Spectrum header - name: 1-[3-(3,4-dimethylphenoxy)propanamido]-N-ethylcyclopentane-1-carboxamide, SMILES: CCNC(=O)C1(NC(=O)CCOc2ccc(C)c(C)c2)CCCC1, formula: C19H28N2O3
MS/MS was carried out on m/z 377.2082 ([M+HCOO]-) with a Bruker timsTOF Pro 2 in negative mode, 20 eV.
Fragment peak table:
strong (>30%): 121.066 [C8H9O-] 209.130 [C11H17N2O2-]
medium (5-30%): 331.204 [C19H27N2O3-]
Collision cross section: 195.2
